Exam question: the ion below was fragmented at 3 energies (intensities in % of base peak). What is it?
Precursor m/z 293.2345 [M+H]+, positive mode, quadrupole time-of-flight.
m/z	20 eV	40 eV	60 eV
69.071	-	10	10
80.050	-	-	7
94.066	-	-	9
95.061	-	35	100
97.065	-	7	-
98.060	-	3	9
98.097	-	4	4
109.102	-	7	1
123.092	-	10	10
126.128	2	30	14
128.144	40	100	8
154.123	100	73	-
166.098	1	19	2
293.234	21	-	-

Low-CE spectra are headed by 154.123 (C9H16NO+); high-CE spectra are headed by 95.061 (C5H7N2+).
Annotate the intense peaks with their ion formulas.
166.098 C8H12N3O+, 154.123 C9H16NO+, 128.144 C8H18N+, 126.128 C8H16N+, 123.092 C7H11N2+, 95.061 C5H7N2+
Give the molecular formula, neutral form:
C16H28N4O
Deduced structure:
Cc1[nH]ncc1CCCNC(=O)N1CC(C)CCCC1C
